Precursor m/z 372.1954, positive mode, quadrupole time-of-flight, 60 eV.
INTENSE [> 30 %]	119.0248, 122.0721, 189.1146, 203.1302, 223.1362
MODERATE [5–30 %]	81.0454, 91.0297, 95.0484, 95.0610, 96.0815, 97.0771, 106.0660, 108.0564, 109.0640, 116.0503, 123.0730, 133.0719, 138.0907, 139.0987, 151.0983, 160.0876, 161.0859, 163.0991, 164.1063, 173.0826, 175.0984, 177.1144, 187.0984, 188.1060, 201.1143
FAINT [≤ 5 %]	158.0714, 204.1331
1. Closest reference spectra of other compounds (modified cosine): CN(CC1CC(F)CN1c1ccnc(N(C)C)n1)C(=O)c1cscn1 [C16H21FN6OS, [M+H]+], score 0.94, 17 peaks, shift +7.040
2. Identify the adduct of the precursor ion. [M+H]+
3. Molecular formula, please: C18H22FN7O
4. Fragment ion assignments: 223.1362 C11H16FN4+; 151.0983 C7H11N4+; 119.0248 C6H3N2O+
5. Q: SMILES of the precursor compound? CN(CC1CC(F)CN1c1ccnc(N(C)C)n1)C(=O)c1c[nH]c(C#N)c1
